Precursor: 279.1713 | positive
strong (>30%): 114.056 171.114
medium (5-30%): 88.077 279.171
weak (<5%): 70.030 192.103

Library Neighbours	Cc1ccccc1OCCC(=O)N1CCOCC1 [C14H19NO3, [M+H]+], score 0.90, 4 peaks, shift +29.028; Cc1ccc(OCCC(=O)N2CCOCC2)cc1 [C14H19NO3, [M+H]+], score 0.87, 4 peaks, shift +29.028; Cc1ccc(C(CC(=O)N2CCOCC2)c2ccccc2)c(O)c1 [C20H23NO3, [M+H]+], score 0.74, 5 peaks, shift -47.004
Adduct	[M+H]+
Candidate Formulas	C15H22N2O3 (+3.5 ppm), C10H23ClN6O (+6.6 ppm), C15H25ClF2 (+9.8 ppm); 14 CHNOPSFCl formulas within 10 ppm
Formula	C15H22N2O3
Fragments	171.114 C8H15N2O2+; 114.056 C5H8NO2+; 88.077 C4H10NO+
Groups	urea; benzene ring; morpholine
Smiles	Cc1cccc(OCC(C)NC(=O)N2CCOCC2)c1
Instrument	Bruker timsTOF Pro 2
Collision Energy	20 eV
